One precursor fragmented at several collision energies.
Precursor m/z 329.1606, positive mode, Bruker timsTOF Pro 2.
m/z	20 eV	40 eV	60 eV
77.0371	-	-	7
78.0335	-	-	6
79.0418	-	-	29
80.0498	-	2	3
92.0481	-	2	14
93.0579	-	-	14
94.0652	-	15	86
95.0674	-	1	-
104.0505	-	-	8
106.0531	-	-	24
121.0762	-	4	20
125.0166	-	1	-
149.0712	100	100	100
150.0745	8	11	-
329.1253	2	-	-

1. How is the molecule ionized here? [M+H]+
2. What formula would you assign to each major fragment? 149.0712 C8H9N2O+; 121.0762 C7H9N2+; 106.0531 C6H6N2+; 94.0652 C6H8N+; 93.0579 C6H7N+; 92.0481 C6H6N+; 79.0418 C5H5N+
3. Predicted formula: C17H20N4O3
4. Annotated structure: COc1ccc(NC(C)=O)c(NC(=O)c2ccc(N(C)C)nc2)c1
